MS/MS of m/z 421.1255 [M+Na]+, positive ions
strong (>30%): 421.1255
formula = C22H22O7
instrument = Orbitrap ID-X
collision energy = NCE 20/45/60 merged
